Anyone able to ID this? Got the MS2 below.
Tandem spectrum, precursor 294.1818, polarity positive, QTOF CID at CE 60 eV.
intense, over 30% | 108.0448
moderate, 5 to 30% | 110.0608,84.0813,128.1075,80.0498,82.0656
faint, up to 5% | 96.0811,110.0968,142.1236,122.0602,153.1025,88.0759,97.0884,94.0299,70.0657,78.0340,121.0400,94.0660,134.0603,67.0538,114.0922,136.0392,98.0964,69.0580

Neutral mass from [M+H]+: 294.1818 - 1.0073 = 293.1745 Da.
How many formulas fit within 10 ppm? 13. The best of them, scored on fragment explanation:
C8H23N9OS -0.4 ppm, 41%
C15H23N3O3 +2.0 ppm, 100%
C8H20FN9O2 +7.2 ppm, 42%
Fragment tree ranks C15H23N3O3 first (+2.0 ppm, RDBE 6).
The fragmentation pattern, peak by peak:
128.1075 C7H14NO+, loss of C8H10N2O2
110.0608 C6H8NO+, loss of C9H16N2O2
108.0448 C6H6NO+, loss of C9H18N2O2
96.0811 C6H10N+, loss of C9H14N2O3
84.0813 C5H10N+, loss of C10H14N2O3
82.0656 C5H8N+, loss of C10H16N2O3
80.0498 C5H6N+, loss of C10H18N2O3
Fragment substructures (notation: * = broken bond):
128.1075 *C1CCCN1CCOC
110.0608 *c1cccc(=O)n1C
108.0448 *c1cccc(=O)n1C
All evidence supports C15H23N3O3 with the connectivity COCCN1CCCC1CNC(=O)c1cccc(=O)n1C.
